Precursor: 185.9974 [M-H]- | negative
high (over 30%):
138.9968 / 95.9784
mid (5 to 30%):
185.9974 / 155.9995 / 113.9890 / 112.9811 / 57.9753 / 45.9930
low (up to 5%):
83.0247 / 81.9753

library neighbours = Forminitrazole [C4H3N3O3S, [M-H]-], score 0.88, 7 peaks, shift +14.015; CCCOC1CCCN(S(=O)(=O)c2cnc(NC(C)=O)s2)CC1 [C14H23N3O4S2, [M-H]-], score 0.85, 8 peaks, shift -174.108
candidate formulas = C4H7ClFNO4 (-0.5 ppm), C8HF4N (+0.9 ppm), C5H5N3O3S (-2.6 ppm); 4 CHNOPSFCl formulas within 5 ppm
formula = C5H5N3O3S
fragments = 155.9995 C5H4N2O2S-; 138.9968 C5H3N2OS-; 113.9890 C3H2N2OS-; 95.9784 C3N2S-; 45.9930 NO2-
neutral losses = NO (nitric oxide) to 155.9995
class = Organic nitrogen compounds > Organonitrogen compounds > N-arylamides
smiles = [O-][N+](=O)c1cnc(NC(C)=O)s1
name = Nithiamide
instrument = Orbitrap ID-X
collision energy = stepped or merged NCE 20/30/60
